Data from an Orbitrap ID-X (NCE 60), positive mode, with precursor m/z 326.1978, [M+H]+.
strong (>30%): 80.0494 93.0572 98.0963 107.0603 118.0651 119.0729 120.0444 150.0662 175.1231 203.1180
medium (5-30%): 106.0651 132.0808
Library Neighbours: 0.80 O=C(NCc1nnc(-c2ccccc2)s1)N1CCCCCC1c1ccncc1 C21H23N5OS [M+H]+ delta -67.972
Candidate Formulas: C10H25ClFN9 (-0.1 ppm), C18H23N5O (+0.8 ppm), C14H28FNO6 (+1.4 ppm), C17H28ClN3O (-4.8 ppm); 11 CHNOPSFCl formulas within 5 ppm
Formula: C18H23N5O
Smiles: Cc1nccc(CNC(=O)N2CCCCCC2c2ccncc2)n1
